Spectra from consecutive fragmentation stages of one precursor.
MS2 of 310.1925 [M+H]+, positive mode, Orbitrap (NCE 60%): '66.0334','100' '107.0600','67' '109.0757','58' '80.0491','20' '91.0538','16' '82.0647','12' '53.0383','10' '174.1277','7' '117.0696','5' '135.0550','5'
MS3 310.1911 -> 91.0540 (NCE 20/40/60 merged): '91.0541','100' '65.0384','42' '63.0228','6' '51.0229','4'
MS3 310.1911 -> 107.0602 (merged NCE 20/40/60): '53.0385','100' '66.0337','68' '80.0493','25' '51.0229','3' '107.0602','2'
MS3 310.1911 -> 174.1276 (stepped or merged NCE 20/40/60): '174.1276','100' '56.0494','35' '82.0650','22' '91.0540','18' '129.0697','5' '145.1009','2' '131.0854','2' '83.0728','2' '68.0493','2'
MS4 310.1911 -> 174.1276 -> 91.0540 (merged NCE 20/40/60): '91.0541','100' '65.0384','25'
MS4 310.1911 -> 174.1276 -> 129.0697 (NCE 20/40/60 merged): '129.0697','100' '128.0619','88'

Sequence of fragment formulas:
C19H24N3O+ -(C12H17N3O)-> C7H7+
C19H24N3O+ -(C13H17NO)-> C6H7N2+
C19H24N3O+ -(C7H8N2O)-> C12H16N+ -(C5H9N)-> C7H7+
C19H24N3O+ -(C7H8N2O)-> C12H16N+ -(C2H7N)-> C10H9+
Q: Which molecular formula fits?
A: C19H23N3O
Q: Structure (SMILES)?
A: Cc1ncnc(C(=O)N2CCC(Cc3ccccc3)CC2)c1C
